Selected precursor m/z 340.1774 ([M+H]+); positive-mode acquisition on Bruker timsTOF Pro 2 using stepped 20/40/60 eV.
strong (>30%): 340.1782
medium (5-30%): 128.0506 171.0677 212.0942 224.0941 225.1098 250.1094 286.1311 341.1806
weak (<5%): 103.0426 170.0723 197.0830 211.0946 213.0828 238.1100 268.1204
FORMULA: C18H21N5O2
SMILES: OC(CNc1cc(-c2ccccc2)nc2ncnn12)COCC1CC1
